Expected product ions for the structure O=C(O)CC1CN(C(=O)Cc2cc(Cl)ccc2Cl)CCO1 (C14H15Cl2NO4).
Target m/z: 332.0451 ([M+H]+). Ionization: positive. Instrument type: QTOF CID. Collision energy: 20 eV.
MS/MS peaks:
MZ | RA % | assignment
128.0711 | 100 | C6H10NO2+
146.0815 | 32 | C6H12NO3+
332.0459 | 28 | C14H16Cl2NO4+
158.9770 | 25 | C7H5Cl2+
272.0248 | 17 | C12H12Cl2NO2+
187.0541 | 11 | 
86.0608 | 10 | C4H8NO+
314.0342 | 4 | C14H14Cl2NO3+
110.0608 | 2 | C6H8NO+
Collision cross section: 170.8
